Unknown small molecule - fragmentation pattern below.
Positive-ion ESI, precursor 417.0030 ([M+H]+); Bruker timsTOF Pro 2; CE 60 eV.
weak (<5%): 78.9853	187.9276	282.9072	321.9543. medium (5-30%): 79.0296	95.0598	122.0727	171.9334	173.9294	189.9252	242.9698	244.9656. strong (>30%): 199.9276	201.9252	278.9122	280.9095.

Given [M+H]+, one obtains M = 417.0030 - 1.0073 = 415.9957 Da.
The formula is C14H14BrFN4O3S (+0.8 ppm, RDBE 9).
The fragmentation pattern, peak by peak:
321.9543 C10H10BrFNO3S+, loss of C4H5N3
278.9122 C8H5BrFO3S+, loss of C6H10N4
78.9853 CH3O2S+, loss of C13H12BrFN4O
Putative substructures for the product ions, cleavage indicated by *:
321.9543 *CCNC(=O)c1cc(Br)cc(S(C)(=O)=O)c1F
278.9122 *C(=O)c1cc(Br)cc(S(C)(=O)=O)c1F
78.9853 *S(C)(=O)=O
Structure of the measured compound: 5-bromo-2-fluoro-3-methanesulfonyl-N-{2-[(pyrazin-2-yl)amino]ethyl}benzamide, C14H14BrFN4O3S, CS(=O)(=O)c1cc(Br)cc(C(=O)NCCNc2cnccn2)c1F.
